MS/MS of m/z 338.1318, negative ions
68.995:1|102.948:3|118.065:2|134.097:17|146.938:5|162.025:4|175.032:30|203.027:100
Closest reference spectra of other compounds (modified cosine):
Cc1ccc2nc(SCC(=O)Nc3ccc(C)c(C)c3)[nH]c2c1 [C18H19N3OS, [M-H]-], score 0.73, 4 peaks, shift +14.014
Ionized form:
[M-H]-
What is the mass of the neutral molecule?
339.1405
Which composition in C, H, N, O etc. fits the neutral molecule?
C19H21N3OS
Fragment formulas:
203.027 C10H7N2OS-, 175.032 C9H7N2S-, 134.097 C9H12N-
What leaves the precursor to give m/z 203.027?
C9H13N
Structure, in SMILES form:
Cc1cccc2[nH]c(SCC(=O)N(c3ccccc3)C(C)C)nc12
Instrument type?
Orbitrap ID-X
CE:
30% (normalized)
